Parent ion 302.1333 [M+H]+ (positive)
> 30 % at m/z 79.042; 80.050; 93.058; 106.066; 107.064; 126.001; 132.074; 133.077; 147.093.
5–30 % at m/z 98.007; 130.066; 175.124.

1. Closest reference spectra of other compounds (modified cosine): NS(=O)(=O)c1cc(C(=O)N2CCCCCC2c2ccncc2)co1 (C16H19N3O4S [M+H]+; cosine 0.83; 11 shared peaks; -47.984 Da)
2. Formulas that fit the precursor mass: C13H20FN3O2S (0.0 ppm), C11H22F2NO4P (+1.9 ppm), C16H19N3OS (+3.8 ppm), C13H15N7O2 (-9.0 ppm), C15H18F3NO2 (-9.8 ppm); 31 CHNOPSFCl formulas within 10 ppm
3. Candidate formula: C16H19N3OS
4. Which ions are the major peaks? 147.093 C9H11N2+, 133.077 C8H9N2+, 126.001 C5H4NOS+, 106.066 C7H8N+, 98.007 C4H4NS+, 93.058 C6H7N+, 80.050 C5H6N+, 79.042 C5H5N+
5. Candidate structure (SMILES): Cc1nc(C(=O)N2CCCCCC2c2ccncc2)cs1
6. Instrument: Bruker timsTOF Pro 2
7. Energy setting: 60 eV
8. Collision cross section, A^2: 174.0
